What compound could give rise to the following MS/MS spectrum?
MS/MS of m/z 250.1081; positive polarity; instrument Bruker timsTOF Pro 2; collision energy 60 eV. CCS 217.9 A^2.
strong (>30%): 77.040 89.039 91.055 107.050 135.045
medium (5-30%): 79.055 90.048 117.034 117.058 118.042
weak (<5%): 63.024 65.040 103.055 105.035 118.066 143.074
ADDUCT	[M+H]+
NEUTRAL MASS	249.1001
PRECURSOR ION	C13H16NO4+
FORMULA	C13H15NO4
RDBE	7
GROUPS	carboxylic acid, amide, methoxy, benzene ring
SMILES	COC1CN(C(=O)Cc2cccc(C(=O)O)c2)C1
